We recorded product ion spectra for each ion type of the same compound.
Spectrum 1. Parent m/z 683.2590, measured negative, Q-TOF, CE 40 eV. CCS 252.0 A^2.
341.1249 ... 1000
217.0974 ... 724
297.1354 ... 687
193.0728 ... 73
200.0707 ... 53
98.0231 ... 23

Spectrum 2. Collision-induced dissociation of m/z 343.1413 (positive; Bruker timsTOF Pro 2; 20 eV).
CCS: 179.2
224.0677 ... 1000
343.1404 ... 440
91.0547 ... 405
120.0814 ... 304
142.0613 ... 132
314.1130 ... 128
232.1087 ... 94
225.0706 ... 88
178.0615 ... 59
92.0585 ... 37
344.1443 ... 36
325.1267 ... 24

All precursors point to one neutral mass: 342.1331 from 683.2590 as [2M-H]-, 342.1340 from 343.1413 as [M+H]+.
Question: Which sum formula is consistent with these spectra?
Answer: C17H18N4O4
Question: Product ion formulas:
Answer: from the [M+H]+ precursor, 314.1130 C16H16N3O4+; 224.0677 C9H10N3O4+; 142.0613 C5H8N3O2+; 120.0814 C8H10N+; 91.0547 C7H7+
Question: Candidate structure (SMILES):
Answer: C1C(C(=O)Nc2ccn(CC(=O)O)n2)CC(=O)N1Cc1ccccc1
